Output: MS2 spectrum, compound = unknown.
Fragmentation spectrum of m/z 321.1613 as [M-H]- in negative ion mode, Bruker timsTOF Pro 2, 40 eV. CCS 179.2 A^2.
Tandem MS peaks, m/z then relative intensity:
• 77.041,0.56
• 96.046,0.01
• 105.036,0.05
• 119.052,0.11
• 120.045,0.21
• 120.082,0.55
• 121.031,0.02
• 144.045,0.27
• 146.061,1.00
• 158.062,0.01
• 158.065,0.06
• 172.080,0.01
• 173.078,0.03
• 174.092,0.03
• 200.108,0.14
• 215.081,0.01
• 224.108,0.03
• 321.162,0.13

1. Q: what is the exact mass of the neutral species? 322.1681
2. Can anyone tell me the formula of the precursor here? C20H21N2O2-
3. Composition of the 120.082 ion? C8H10N-
4. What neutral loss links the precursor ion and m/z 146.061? C11H13NO
5. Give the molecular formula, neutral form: C20H22N2O2
6. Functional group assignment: amide, benzene ring, pyrrolidine
7. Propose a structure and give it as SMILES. CCc1ccccc1NC(=O)C1CCCN1C(=O)c1ccccc1
8. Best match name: 1-benzoyl-N-(2-ethylphenyl)pyrrolidine-2-carboxamide
